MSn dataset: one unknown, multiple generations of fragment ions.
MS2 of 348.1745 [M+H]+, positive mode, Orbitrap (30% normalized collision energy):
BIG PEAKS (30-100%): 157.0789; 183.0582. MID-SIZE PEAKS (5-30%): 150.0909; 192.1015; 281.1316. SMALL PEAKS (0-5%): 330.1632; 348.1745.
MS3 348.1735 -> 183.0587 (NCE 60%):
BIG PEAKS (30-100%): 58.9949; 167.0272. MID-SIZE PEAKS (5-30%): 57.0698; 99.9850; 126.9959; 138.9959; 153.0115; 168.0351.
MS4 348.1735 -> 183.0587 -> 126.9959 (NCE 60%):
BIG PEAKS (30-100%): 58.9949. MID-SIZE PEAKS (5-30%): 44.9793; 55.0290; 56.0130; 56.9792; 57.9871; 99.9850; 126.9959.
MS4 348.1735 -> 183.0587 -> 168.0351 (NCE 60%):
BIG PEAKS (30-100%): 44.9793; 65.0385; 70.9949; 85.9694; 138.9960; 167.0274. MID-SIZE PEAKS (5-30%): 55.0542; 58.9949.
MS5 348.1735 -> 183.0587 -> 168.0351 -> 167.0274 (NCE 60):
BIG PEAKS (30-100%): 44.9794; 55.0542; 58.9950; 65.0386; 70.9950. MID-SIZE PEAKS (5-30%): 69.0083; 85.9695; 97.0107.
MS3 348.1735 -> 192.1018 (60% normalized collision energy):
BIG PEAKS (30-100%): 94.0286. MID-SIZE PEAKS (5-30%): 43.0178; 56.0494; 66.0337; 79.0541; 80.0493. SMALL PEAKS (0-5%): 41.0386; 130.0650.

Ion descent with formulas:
C18H26N3O2S+ -(C10H15NO)-> C8H11N2OS+ -(C4H8)-> C4H3N2OS+
C18H26N3O2S+ -(C10H15NO)-> C8H11N2OS+ -(CH3)-> C7H8N2OS+ -(H)-> C7H7N2OS+
C18H26N3O2S+ -(C7H12N2S)-> C11H14NO2+
- Elemental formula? C18H25N3O2S
- SMILES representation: C(C)(C)(C)c1csc(NC(=O)CC2(n3cccc3)CCOCC2)n1
